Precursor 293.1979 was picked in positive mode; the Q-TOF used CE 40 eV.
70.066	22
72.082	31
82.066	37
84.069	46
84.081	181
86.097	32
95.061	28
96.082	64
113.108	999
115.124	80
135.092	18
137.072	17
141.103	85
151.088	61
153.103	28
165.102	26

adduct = [M+H]+
formula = C15H24N4O2
fragments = 151.088 C8H11N2O+; 141.103 C7H13N2O+; 115.124 C6H15N2+; 113.108 C6H13N2+; 96.082 C6H10N+; 84.081 C5H10N+; 84.069 C4H8N2+; 82.066 C5H8N+
smiles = CCC1C(=O)NCCN1CC1CCOC1c1ccnn1C
